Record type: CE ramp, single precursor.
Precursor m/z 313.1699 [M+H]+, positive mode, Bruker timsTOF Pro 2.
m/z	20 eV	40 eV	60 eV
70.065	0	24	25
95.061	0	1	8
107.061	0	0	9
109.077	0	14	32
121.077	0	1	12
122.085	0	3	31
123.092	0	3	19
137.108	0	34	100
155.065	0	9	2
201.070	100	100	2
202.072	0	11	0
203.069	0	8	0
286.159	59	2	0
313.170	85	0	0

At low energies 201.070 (C8H13N2O2S+) dominates the spectrum; 137.108 (C8H13N2+) does so at high energies.
Formula	C14H24N4O2S
Name	N-(1-cyano-2,2-dimethylpropyl)-3,5-diethyl-1-methyl-1H-pyrazole-4-sulfonamide
Smiles	CCc1nn(C)c(CC)c1S(=O)(=O)NC(C#N)C(C)(C)C
